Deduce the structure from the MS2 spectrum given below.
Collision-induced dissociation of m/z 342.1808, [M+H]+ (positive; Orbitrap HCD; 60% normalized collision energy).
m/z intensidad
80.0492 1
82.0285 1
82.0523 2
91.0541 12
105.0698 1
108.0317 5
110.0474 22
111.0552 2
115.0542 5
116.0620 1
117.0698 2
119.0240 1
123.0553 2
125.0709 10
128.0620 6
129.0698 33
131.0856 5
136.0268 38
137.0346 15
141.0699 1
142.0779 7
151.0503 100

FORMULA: C19H23N3O3
SMILES: c1(OC)ccc(NC(=O)NC(CC2CCOC2)c2ccccc2)cn1
